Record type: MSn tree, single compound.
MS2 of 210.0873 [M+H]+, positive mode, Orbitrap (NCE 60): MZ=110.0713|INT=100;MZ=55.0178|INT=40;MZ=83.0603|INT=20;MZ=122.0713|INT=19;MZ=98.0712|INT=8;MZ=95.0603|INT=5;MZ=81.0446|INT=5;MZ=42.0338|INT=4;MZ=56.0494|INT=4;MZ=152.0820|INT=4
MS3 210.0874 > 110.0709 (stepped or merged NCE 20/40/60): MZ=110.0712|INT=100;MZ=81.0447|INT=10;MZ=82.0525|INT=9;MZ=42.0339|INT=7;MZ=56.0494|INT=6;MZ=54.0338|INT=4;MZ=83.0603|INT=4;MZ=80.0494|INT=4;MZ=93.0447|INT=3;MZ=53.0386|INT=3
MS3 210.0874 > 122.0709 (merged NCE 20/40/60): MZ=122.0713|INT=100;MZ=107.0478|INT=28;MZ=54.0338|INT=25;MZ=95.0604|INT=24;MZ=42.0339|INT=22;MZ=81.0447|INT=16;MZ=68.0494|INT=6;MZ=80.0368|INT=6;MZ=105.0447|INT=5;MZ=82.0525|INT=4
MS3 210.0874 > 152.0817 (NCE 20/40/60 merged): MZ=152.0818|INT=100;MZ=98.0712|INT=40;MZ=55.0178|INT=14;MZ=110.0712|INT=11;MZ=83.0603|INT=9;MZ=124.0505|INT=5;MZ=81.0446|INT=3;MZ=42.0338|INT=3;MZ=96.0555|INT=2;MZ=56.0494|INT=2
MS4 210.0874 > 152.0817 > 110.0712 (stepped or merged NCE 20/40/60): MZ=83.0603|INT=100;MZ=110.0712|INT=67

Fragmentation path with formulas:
C9H12N3O3+ -(C4H4O3)-> C5H8N3+
C9H12N3O3+ -(C3H4O3)-> C6H8N3+
C9H12N3O3+ -(C2H2O2)-> C7H10N3O+ -(C2H2O)-> C5H8N3+
{"formula": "C9H11N3O3", "smiles": "c1c(C)nn2c1N(CC(=O)O)C(=O)CC2"}
